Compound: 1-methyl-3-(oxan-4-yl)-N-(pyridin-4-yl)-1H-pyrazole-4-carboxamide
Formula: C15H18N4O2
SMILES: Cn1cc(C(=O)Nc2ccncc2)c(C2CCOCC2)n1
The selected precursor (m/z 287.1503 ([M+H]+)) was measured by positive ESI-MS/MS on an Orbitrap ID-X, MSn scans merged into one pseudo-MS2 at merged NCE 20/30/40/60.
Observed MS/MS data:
big peaks, > 30 %: 147.092 [C9H11N2+], 165.102 [C9H13N2O+], 193.097 [C10H13N2O2+], 287.151 [C15H19N4O2+]
mid-size peaks, 5–30 %: 79.054, 96.044, 106.065 [C7H8N+], 137.107 [C8H13N2+]
